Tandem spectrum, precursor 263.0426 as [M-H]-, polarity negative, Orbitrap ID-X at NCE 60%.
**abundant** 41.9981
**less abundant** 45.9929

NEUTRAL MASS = 264.0495
CANDIDATE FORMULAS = C10H8N4O5 (+1.5 ppm), C5H11F3N4O3S (-2.0 ppm), C7H12ClF3N2O3 (+3.9 ppm), C6H12F3N2O4P (+4.5 ppm), C7H15ClF2N2O2S (-4.6 ppm); 21 CHNOPSFCl formulas within 5 ppm
FORMULA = C10H8N4O5
RDBE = 9
SMILES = O=C1CN(N=CC=Cc2ccc([N+](=O)[O-])o2)C(=O)N1
NAME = Furagin
